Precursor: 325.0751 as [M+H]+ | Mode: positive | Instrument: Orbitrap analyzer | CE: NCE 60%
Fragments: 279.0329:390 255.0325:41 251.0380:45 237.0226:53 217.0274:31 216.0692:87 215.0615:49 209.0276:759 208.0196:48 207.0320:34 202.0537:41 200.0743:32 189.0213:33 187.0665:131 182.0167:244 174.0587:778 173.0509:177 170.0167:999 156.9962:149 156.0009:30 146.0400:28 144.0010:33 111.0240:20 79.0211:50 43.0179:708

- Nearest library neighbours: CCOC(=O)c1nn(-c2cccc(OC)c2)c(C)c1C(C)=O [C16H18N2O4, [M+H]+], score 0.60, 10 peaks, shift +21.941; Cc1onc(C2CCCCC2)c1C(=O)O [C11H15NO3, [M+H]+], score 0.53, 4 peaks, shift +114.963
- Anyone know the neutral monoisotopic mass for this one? 324.0677
- What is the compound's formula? C15H14ClFN2O3
- Best-matching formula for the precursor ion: C15H15ClFN2O3+
- Annotated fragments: 209.0276 C10H7ClFN2+, 174.0587 C10H7FN2+, 43.0179 C2H3O+
- Notes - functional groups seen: ester, ketone, benzene ring, pyrazole, aryl fluoride, aryl chloride
- Inferred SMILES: CCOC(=O)c1nn(-c2ccc(F)cc2Cl)c(C)c1C(C)=O
